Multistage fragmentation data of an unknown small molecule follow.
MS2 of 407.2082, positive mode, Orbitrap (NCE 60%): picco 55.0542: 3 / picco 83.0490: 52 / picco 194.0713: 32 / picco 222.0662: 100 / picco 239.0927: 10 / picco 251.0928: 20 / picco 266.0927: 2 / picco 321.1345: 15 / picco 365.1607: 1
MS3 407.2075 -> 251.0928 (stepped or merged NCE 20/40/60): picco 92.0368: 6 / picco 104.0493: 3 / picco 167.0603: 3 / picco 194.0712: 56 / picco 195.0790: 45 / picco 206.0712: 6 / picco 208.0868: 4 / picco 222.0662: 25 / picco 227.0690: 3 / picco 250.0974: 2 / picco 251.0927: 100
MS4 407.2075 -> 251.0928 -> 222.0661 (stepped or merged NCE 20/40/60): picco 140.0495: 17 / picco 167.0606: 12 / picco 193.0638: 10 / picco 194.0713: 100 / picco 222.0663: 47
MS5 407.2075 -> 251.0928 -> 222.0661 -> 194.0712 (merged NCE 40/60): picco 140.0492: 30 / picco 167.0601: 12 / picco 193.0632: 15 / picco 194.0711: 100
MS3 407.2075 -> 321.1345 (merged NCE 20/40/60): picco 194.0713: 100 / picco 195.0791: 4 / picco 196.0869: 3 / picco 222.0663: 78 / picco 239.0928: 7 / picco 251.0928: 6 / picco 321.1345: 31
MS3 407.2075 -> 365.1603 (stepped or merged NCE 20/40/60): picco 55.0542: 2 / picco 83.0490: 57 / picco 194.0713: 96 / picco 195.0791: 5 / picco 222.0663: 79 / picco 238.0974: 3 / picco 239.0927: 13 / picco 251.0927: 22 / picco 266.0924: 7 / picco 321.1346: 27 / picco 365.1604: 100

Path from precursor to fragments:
C23H27N4O3+ -(C9H16O2)-> C14H11N4O+ -(CH3N)-> C13H8N3O+ -(CO)-> C12H8N3+
C23H27N4O3+ -(C5H10O)-> C18H17N4O2+
C23H27N4O3+ -(C3H6)-> C20H21N4O3+
Question: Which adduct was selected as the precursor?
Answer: [M+H]+
Question: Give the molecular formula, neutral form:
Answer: C23H26N4O3
Question: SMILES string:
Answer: CC(C)n1c(-c2cccc(C(=O)N3CCC4(CC3)OCCO4)c2)nc2cccnc21
